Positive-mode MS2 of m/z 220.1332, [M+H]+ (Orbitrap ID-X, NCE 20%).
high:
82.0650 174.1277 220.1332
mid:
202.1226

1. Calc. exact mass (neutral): 219.1259
2. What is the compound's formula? C13H17NO2
3. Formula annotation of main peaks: 202.1226 C13H16NO+, 174.1277 C12H16N+, 82.0650 C5H8N+
4. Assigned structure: O=C(O)C(c1ccccc1)C1CCNCC1
5. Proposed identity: a-Phenyl-4-piperidineacetic acid
